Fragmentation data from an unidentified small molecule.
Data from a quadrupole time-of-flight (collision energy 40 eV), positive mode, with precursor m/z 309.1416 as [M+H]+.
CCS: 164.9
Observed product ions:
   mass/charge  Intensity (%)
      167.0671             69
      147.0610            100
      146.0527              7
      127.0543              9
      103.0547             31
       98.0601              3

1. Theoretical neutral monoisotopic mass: 308.1336
2. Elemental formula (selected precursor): C16H19F2N2O2+
3. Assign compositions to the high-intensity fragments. 167.0671 C10H9F2+, 147.0610 C10H8F+, 103.0547 C8H7+
4. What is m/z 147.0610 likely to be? C10H8F+
5. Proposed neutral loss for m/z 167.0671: C6H10N2O2
6. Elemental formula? C16H18F2N2O2
7. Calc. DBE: 8
8. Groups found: amide; benzene ring; pyrrolidine
9. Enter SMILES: NC(=O)C1CCN(C(=O)C2(c3ccccc3)CC(F)(F)C2)C1
10. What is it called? 1-(3,3-difluoro-1-phenylcyclobutanecarbonyl)pyrrolidine-3-carboxamide
